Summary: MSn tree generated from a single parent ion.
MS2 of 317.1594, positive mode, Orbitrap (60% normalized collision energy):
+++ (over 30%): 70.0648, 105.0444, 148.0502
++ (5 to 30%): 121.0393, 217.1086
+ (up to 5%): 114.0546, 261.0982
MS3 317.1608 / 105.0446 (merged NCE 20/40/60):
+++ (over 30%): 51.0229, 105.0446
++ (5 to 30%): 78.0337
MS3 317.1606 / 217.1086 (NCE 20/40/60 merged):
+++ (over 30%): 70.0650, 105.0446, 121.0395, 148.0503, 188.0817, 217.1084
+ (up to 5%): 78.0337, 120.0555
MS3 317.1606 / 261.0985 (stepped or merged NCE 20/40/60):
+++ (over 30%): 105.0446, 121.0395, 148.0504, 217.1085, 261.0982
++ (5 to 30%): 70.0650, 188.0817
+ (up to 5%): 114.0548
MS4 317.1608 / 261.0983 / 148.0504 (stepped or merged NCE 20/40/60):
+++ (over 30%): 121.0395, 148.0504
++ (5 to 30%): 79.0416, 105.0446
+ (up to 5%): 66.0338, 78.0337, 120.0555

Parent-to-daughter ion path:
C16H21N4O3+, minus C10H16N2O3 gives C6H5N2+
C16H21N4O3+, minus C5H8O2 gives C11H13N4O+
C16H21N4O3+, minus C4H8 gives C12H13N4O3+, minus C5H7NO2 gives C7H6N3O+
ADDUCT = [M+H]+
FORMULA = C16H20N4O3
SMILES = CC(C)(C)OC(=O)N1CCCC1c1nc(-c2ccncc2)no1
